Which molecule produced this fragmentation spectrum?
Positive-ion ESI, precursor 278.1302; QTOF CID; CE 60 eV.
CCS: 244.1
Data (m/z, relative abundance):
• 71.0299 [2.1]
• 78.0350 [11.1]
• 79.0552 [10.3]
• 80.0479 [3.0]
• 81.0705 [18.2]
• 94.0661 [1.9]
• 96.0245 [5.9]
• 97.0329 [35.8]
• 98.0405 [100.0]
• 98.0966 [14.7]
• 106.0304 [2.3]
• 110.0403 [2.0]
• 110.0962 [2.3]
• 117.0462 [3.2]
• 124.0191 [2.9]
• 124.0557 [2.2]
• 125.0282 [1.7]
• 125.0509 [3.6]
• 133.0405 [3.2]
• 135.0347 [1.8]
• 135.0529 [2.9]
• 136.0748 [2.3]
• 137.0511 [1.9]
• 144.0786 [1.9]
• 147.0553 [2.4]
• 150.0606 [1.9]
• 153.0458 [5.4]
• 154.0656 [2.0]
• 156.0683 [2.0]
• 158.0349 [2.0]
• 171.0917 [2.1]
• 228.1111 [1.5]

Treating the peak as [M+H]+ leaves a neutral of 278.1302 - 1.0073 = 277.1229 Da.
18 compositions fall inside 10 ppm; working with C14H16FN3O2 (+1.0 ppm; RDBE 8).
Peak-by-peak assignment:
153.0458 C7H6FN2O+, loss of C7H11NO
125.0509 C6H6FN2+, loss of C8H11NO2
98.0966 C6H12N+, loss of C8H5FN2O2
98.0405 C5H5FN+, loss of C9H12N2O2
97.0329 C5H4FN+, loss of C9H13N2O2
96.0245 C5H3FN+, loss of C9H14N2O2
81.0705 C6H9+, loss of C8H8FN3O2
Fragment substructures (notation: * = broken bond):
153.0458 *CN(*)C(=O)c1ccncc1F
98.0966 *NC1CCCCC1*
98.0405 *c1ccncc1F
97.0329 *c1ccncc1F
Everything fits 4-(3-fluoropyridine-4-carbonyl)-decahydroquinoxalin-2-one, C14H16FN3O2, SMILES O=C1CN(C(=O)c2ccncc2F)C2CCCCC2N1.
